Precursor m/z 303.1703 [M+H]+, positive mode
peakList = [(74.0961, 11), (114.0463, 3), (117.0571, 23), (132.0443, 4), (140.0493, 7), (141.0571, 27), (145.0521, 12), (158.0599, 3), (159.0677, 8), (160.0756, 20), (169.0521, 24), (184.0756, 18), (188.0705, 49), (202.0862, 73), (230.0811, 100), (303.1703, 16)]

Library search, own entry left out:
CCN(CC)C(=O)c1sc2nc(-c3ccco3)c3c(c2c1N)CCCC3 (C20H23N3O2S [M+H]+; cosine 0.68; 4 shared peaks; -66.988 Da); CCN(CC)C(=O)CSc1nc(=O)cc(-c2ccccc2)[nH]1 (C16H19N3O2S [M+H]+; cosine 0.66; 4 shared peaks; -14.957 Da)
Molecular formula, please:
C17H22N2O3
Any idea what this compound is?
3-(2-hydroxy-6-methoxyquinolin-3-yl)-N-methyl-N-propylpropanamide
Suggested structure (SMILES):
CCCN(C)C(=O)CCc1cc2cc(OC)ccc2[nH]c1=O
Instrument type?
Orbitrap ID-X, MSn scans merged into one pseudo-MS2
Energy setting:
stepped or merged NCE 15/20/40/60
